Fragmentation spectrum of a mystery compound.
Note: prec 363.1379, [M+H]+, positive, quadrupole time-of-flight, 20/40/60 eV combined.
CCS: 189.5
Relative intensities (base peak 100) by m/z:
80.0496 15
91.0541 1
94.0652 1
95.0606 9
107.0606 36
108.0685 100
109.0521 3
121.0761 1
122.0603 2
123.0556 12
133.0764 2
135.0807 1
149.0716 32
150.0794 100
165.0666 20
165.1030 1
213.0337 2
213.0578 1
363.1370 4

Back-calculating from [M+H]+, 363.1379 - 1.0073 yields a neutral mass of 362.1306 Da.
Of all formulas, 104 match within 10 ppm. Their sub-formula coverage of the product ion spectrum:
C11H22N8O2S2 -0.2 ppm, 100%
C16H16F2N6O2 +0.9 ppm, 100%
C18H22N2O4S +1.6 ppm, 100%
C13H17F3N6O3 -2.2 ppm, 100%
C11H17ClF2N10 +3.3 ppm, 100%
The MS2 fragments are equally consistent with C18H22N2O4S and with C11H22N8O2S2; C18H22N2O4S is the formula (+1.6 ppm, RDBE 9).
With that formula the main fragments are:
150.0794 C8H10N2O+, loss of C10H13O3S
149.0716 C8H9N2O+, loss of C10H14O3S
108.0685 C6H8N2+, loss of C12H15O4S
107.0606 C6H7N2+, loss of C12H16O4S
Portions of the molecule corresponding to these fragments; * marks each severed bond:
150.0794 *Nc1ccc(NC(C)=O)cc1
149.0716 *Nc1ccc(NC(C)=O)cc1
108.0685 *Nc1ccc(N*)cc1
107.0606 *Nc1ccc(N*)cc1
Correct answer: COc1ccc(C(C)C)cc1S(=O)(=O)Nc1ccc(NC(C)=O)cc1 with formula C18H22N2O4S
